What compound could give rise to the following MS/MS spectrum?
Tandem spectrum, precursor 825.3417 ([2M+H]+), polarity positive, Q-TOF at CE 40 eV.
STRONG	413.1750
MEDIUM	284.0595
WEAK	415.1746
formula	C19H28N2O6S
smiles	CCC1CN(C(=O)c2cc(S(=O)(=O)N3CCOCC3)ccc2OC)CCCO1
